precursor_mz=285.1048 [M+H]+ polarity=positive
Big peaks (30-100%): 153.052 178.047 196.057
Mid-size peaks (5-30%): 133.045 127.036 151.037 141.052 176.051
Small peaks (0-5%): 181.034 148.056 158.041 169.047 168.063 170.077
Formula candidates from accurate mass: C13H14F2N2O3 (+1.0 ppm), C18H17ClO (+2.6 ppm), C7H17ClN6O4 (-8.6 ppm); 31 CHNOPSFCl formulas within 10 ppm
Predicted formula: C13H14F2N2O3
Structural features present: carboxylic acid, urea, benzene ring, aryl fluoride
SMILES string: O=C(O)CCNC(=O)N1CCc2c(F)cc(F)cc2C1
Which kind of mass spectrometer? Bruker timsTOF Pro 2
Energy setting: 40 eV
Collision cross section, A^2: 163.2
